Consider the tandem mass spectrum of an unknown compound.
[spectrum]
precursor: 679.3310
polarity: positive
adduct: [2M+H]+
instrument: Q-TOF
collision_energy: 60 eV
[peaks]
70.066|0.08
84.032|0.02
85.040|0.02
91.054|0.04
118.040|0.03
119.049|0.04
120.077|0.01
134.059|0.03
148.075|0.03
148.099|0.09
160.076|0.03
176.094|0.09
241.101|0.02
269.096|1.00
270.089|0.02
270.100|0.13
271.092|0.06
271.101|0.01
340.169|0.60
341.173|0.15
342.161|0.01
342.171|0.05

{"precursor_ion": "C32H51N6O6S2+", "formula": "C16H25N3O3S", "smiles": "CCS(=O)(=O)NCCNC(=O)c1ccc(CN2CCCC2)cc1"}
